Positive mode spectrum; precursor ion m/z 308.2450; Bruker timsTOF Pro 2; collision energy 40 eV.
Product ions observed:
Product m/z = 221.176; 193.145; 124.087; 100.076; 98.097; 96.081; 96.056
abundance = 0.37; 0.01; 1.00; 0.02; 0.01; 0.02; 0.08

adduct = [M+H]+
neutral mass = 307.2372
precursor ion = C16H30N5O+
fragments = 221.176 C12H21N4+, 124.087 C6H10N3+, 96.056 C4H6N3+
neutral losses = C4H9NO (morpholine) to 221.176
formula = C16H29N5O
rdbe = 5
groups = tertiary amine; morpholine
smiles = CCn1nc(C)c(CN2CCCC(N3CCOCC3)CC2)n1
